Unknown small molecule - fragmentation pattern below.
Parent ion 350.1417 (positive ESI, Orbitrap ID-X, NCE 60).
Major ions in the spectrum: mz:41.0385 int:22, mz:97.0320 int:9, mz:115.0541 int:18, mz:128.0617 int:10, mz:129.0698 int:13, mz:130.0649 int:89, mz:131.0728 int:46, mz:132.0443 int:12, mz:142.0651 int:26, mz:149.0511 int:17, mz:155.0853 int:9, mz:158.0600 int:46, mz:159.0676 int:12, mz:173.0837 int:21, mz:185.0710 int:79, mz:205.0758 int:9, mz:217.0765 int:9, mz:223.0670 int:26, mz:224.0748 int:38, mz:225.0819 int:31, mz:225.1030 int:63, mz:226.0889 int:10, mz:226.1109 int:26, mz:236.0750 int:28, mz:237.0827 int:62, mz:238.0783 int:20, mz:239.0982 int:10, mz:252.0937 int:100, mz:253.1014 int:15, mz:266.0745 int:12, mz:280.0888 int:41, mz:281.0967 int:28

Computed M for [M+H]+: 350.1417 - 1.0073 = 349.1344
Searched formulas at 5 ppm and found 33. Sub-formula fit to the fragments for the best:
C9H25FN5O4PS -1.3 ppm, 81%
C19H16FN5O +1.5 ppm, 98%
C12H24N5O3PS +1.9 ppm, 83%
C11H20FN7O3S +3.4 ppm, 83%
C19H16FN5O accounts for the largest share of fragment intensity and is selected (+1.5 ppm, RDBE 14).
Reading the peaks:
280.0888 C16H11FN3O+, loss of C3H6N2
252.0937 C15H11FN3+, loss of C4H6N2O
238.0783 C14H9FN3+, loss of C5H8N2O
158.0600 C10H8NO+, loss of C9H9FN4
142.0651 C10H8N+, loss of C9H9FN4O
132.0443 C8H6NO+, loss of C11H11FN4
130.0649 C9H8N+, loss of C10H9FN4O
129.0698 C10H9+, loss of C9H8FN5O
41.0385 C3H5+, loss of C16H12FN5O
Bond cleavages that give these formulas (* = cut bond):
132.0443 *c1ccc2c(c1)CN(*)C2=O
Everything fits CFMTI, C19H16FN5O, SMILES Cc1c(-c2ccc3c(c2)CN(C2CC2)C3=O)nnn1-c1cccnc1F.
